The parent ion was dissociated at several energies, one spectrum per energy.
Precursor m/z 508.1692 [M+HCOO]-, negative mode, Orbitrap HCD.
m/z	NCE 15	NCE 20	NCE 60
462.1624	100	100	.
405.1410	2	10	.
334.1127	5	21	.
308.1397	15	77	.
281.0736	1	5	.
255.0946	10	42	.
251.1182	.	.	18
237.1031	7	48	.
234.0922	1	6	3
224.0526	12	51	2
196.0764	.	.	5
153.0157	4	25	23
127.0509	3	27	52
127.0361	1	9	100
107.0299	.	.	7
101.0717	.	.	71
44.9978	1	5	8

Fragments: 462.1624 C26H22F2N3O3-; 308.1397 C18H18N3O2-; 255.0946 C12H13F2N2O2-; 251.1182 C16H15N2O-; 237.1031 C15H13N2O-; 224.0526 C11H8F2NO2-; 153.0157 C8H3F2O-; 127.0509 C5H7N2O2-
Formula: C26H23F2N3O3
Class: Organic acids and derivatives > Carboxylic acids and derivatives > Amino acids, peptides, and analogues
Smiles: CC(NC(=O)Cc1cc(F)cc(F)c1)C(=O)NC1C(=O)N(C)c2ccccc2-c2ccccc21
